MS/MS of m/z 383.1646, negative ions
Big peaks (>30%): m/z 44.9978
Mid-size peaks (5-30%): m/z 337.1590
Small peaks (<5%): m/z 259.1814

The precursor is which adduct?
[M+HCOO]-
Candidate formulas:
C17H26N2O3S (0.0 ppm), C16H28ClFO4 (+1.1 ppm), C17H23F5O (-1.5 ppm), C18H19FN6 (+2.6 ppm); 22 CHNOPSFCl formulas within 5 ppm
Which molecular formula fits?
C17H26N2O3S
Compound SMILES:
C(C)C(NC(=O)C1CCCN(S(C)(=O)=O)C1)c1ccc(C)cc1
Instrument:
Orbitrap ID-X
Energy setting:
NCE 20
